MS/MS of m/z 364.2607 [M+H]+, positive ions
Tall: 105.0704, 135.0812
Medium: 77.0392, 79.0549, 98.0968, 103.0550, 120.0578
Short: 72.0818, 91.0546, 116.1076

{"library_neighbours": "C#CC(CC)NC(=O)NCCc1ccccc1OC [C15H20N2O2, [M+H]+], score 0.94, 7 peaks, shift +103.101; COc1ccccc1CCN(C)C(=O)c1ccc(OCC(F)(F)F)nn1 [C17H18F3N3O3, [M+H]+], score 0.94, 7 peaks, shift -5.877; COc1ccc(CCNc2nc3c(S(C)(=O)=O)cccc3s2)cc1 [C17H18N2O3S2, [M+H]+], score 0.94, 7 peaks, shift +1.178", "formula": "C20H33N3O3", "precursor_ion": "C20H34N3O3+", "fragments": "135.0812 C9H11O+; 116.1076 C6H14NO+; 105.0704 C8H9+; 103.0550 C8H7+; 98.0968 C6H12N+; 79.0549 C6H7+; 77.0392 C6H5+; 72.0818 C4H10N+", "name": "1-[2-(2,6-dimethylmorpholin-4-yl)-2-methylpropyl]-3-[2-(2-methoxyphenyl)ethyl]urea", "smiles": "COc1ccccc1CCNC(=O)NCC(C)(C)N1CC(C)OC(C)C1", "instrument": "Bruker timsTOF Pro 2", "collision_energy": "60 eV", "ccs": "187.1"}
